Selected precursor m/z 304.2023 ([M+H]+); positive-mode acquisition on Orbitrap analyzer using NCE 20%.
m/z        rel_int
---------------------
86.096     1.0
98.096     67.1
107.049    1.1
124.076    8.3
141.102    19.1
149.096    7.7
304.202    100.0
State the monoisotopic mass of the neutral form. 303.1947. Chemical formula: C17H25N3O2. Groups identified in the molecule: amide, tertiary amine, benzene ring, piperidine. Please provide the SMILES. CCCOc1ccc(C=NNC(=O)CN2CCCCC2)cc1.
